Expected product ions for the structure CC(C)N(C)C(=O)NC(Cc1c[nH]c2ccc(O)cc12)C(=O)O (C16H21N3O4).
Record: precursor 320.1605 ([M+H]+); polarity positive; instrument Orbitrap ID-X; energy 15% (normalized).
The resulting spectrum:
strong (>30%): 100.076 [C5H10NO+] 175.087 [C10H11N2O+]
medium (5-30%): 58.029 [C2H4NO+] 74.096 [C4H12N+] 274.156 [C15H20N3O2+] 320.161 [C16H22N3O4+]
weak (<5%): 201.066 [C11H9N2O2+] 247.072 [C12H11N2O4+] 302.151 [C16H20N3O3+]
